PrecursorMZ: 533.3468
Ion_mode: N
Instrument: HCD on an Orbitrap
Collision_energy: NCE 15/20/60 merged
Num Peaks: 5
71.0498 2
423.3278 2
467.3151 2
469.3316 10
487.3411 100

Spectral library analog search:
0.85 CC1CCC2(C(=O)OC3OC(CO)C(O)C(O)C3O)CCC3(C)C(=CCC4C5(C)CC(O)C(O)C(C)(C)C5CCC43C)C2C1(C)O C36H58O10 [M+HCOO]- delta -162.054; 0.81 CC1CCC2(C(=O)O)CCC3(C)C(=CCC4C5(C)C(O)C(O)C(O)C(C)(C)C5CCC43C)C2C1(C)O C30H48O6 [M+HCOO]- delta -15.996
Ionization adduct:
[M+HCOO]-
What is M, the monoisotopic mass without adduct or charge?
488.3502
Formula:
C30H48O5
Where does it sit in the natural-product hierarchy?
Terpenoids > Triterpenoids > Ursane and Taraxastane triterpenoids
Substructure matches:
carboxylic acid, alcohol
Identify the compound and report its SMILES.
CC1CCC2(C(=O)O)CCC3(C)C(=CCC4C5(C)CC(O)C(O)C(C)(C)C5CCC43C)C2C1(C)O
Name:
Tormentic acid
Taxonomic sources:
Eriobotrya japonica, Musanga cecropioides and 50 more
